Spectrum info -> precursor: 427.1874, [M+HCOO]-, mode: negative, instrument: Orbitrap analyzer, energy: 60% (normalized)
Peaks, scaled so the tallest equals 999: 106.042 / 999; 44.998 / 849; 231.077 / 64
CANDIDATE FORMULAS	C22H26N2O4 (-0.2 ppm), C14H27F5N2O4 (+0.3 ppm), C15H23F5N6 (-3.2 ppm); 36 CHNOPSFCl formulas within 5 ppm
FORMULA	C22H26N2O4
PRECURSOR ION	C23H27N2O6-
SMILES	CCOc1ccc(CC(=O)Nc2ccc(N3CCCCC3=O)c(OC)c2)cc1
